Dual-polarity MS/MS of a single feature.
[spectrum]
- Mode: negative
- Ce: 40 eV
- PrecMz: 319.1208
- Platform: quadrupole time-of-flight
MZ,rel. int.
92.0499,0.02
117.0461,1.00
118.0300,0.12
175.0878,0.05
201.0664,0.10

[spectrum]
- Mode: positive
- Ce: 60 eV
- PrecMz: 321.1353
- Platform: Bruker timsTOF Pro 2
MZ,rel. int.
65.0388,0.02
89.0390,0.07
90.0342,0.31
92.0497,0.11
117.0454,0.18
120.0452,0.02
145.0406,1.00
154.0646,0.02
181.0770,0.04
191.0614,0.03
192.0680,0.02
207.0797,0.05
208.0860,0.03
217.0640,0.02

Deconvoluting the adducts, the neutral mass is 320.1281 from 319.1208 as [M-H]-, 320.1280 from 321.1353 as [M+H]+.
Question: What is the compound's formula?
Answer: C18H16N4O2
Question: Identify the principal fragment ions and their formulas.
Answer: from the [M+H]+ precursor, 145.0406 C8H5N2O+, 117.0454 C7H5N2+, 92.0497 C6H6N+, 90.0342 C6H4N+, 89.0390 C7H5+
Question: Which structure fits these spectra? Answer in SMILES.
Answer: O=C(NC1CC1)c1cccc(NC(=O)c2n[nH]c3ccccc23)c1
